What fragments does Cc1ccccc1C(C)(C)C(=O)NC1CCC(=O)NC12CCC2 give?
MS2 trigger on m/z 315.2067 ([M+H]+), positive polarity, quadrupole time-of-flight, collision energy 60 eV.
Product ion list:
105.070:100 103.055:8 79.055:7 133.102:7 77.039:6 93.070:5 91.055:4
